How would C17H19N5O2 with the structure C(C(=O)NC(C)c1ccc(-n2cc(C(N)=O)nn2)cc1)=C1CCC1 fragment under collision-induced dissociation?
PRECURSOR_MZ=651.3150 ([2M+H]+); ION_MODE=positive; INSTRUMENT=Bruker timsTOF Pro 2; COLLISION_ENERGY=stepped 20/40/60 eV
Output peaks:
s > 30 %:
120.0810 187.0870 326.1619
m 5–30 %:
112.0758 144.0812 146.0592 215.0930
w ≤ 5 %:
95.0486
